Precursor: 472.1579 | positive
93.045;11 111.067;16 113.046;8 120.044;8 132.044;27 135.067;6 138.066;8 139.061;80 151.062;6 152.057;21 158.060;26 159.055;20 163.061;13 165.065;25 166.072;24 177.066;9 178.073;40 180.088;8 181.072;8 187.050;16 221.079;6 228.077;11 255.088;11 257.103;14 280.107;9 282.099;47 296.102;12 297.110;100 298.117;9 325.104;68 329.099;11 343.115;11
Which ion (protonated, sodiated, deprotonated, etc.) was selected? [M+H]+
Molecule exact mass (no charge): 471.1502
Candidate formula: C20H21N7O7
Which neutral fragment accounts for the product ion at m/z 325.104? C5H9NO4
Annotated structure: Nc1nc(=O)c2c([nH]1)NCC1CN(c3ccc(C(=O)NC(CCC(=O)O)C(=O)O)cc3)C(=O)N21
MS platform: Orbitrap ID-X
Energy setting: NCE 60%
